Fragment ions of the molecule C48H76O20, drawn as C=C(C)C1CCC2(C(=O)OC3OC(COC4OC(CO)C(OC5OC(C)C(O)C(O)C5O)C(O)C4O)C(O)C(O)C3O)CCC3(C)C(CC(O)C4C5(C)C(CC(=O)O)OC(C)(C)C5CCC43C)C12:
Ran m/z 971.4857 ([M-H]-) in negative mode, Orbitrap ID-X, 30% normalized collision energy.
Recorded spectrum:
- +++ >30%: 501.322 [C30H45O6-]
- ++ 5-30%: 101.024 [C4H5O3-]
- + <5%: 161.044 [C6H9O5-],163.060 [C6H11O5-],247.082 [C10H15O7-],367.124 [C14H23O11-]
